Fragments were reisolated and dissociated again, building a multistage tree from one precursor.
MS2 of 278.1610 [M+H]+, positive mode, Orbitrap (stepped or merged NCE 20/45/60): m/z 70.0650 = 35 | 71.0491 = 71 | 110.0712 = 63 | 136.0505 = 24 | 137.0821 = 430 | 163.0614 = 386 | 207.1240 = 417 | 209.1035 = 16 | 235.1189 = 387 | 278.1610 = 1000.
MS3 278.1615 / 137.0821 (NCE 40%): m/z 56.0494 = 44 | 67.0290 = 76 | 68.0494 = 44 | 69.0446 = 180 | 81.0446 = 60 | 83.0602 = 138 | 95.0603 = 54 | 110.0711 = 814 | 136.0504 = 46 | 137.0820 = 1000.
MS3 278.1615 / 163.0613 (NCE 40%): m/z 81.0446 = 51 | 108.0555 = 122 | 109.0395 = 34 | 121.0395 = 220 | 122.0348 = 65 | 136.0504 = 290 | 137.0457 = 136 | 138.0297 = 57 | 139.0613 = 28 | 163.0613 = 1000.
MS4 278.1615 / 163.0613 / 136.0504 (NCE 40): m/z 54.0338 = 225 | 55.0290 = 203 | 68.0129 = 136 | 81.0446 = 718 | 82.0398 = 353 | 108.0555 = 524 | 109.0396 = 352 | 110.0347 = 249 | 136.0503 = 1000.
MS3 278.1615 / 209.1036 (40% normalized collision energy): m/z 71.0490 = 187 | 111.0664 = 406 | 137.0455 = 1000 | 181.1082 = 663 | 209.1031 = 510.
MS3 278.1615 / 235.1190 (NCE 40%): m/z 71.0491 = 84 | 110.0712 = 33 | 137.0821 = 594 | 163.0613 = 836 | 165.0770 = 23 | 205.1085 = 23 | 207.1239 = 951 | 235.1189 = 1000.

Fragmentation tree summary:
C13H20N5O2+, minus C7H11NO2 gives C6H9N4+
C13H20N5O2+, minus C6H13NO gives C7H7N4O+, minus CHN gives C6H6N3O+
C13H20N5O2+, minus C4H7N gives C9H13N4O2+
C13H20N5O2+, minus C2H5N gives C11H15N4O2+
Question: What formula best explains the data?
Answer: C13H19N5O2
Question: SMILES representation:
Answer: O=C(Nc1cnc(N2CCNCC2)nc1)C1CCCO1
